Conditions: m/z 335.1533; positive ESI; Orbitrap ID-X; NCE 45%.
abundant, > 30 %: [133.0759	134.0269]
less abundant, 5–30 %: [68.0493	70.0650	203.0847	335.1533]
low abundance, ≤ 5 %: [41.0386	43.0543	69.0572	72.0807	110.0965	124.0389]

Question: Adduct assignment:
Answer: [M+H]+
Question: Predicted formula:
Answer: C16H22N4O2S
Question: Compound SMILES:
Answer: c1cccc2nc(C)n(C3CCN(S(=O)(=O)N4CCCC4)C3)c12
